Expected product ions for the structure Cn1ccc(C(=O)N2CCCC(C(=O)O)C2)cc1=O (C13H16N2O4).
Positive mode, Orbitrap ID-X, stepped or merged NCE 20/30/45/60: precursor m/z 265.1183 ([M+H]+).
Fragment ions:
(42.0337, 87)
(67.0176, 105)
(80.0492, 603)
(84.0442, 31)
(84.0806, 24)
(96.0441, 106)
(108.0442, 95)
(109.0520, 25)
(110.0598, 118)
(126.0547, 169)
(136.0391, 841)
(154.0498, 42)
(177.0659, 26)
(219.1128, 201)
(247.1076, 351)
(265.1181, 999)
